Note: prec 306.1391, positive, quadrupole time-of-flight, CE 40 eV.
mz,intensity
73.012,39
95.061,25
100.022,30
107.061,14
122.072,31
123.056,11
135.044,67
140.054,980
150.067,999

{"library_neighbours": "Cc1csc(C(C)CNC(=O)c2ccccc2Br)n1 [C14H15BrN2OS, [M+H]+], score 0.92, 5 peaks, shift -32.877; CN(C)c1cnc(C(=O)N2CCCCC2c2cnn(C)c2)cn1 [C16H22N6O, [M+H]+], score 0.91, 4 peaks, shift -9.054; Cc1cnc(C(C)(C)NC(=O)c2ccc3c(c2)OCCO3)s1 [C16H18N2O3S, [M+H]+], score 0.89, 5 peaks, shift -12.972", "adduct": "[M+H]+", "candidate_formulas": "C14H25ClNO2P (+2.2 ppm), C14H19N5OS (+2.6 ppm), C12H24N3O2PS (-2.8 ppm), C8H19ClF3N7 (-8.0 ppm), C11H23N5OS2 (-8.5 ppm); 28 CHNOPSFCl formulas within 10 ppm", "formula": "C14H19N5OS", "fragments": "150.067 C7H8N3O+; 140.054 C7H10NS+; 135.044 C6H5N3O+; 122.072 C6H8N3+; 100.022 C4H6NS+", "groups": "urea, thiazole, pyrimidine", "smiles": "CCc1ncc(NC(=O)NC(C)(C)c2ncc(C)s2)cn1"}
